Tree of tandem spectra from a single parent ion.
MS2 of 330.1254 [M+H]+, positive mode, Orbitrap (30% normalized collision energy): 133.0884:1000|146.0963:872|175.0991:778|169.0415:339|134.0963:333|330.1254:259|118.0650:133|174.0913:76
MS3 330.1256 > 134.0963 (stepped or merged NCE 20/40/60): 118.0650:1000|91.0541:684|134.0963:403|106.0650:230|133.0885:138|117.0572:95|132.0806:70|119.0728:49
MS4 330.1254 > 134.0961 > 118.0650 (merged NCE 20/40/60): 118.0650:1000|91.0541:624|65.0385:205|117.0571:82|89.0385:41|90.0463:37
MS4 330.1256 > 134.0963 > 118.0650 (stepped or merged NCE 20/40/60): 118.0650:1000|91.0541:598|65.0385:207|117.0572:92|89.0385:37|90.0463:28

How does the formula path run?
C19H21ClNO2+ -(C10H9ClO2)-> C9H12N+ -(CH4)-> C8H8N+
C19H21ClNO2+ -(C10H9ClO2)-> C9H12N+ -(CH4)-> C8H8N+
- What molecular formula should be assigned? C19H20ClNO2
- Output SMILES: Cc1cc(OCC(=O)N2c3ccccc3CC2C)cc(C)c1Cl
